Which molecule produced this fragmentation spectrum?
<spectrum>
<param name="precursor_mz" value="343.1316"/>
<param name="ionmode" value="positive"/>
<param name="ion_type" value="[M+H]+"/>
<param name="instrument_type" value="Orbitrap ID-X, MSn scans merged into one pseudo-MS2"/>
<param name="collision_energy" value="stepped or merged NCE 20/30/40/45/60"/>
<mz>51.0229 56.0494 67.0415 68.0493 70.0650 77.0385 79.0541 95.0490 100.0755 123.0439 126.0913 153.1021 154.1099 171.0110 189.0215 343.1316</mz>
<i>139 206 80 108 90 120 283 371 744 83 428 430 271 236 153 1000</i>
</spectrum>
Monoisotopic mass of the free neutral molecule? 342.1249. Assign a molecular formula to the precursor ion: C15H23N2O5S+. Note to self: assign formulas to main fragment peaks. 153.1021 C8H13N2O+, 126.0913 C7H12NO+, 100.0755 C5H10NO+, 95.0490 C6H7O+, 79.0541 C6H7+. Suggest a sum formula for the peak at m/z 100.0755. C5H10NO+. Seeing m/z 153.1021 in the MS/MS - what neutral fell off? C7H10O4S. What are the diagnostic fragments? 100.0755 = methylene-morpholinium, 77.0385 = phenyl, 70.0650 = pyrrolinium (proline/pyrrolidine immonium). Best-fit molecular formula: C15H22N2O5S. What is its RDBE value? 6. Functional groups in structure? alcohol; methoxy; tertiary amine; sulfonamide; benzene ring; morpholine; pyrrolidine. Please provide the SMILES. c1cccc(OC)c1S(=O)(=O)N1CC(O)C(N2CCOCC2)C1.
